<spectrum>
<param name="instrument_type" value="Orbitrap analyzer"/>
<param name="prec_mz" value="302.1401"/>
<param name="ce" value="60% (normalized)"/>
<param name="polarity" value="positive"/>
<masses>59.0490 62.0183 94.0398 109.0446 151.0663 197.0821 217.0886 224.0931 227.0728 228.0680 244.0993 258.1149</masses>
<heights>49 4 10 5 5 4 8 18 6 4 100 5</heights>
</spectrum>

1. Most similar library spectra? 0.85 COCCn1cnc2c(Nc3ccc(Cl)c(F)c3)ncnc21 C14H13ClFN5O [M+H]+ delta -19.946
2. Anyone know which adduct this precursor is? [M+H]+
3. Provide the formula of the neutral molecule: C15H16FN5O
4. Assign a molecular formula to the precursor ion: C15H17FN5O+
5. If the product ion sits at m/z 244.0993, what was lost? C3H6O
6. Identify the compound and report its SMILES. COCCn1cnc2c(Nc3cc(F)ccc3C)ncnc21
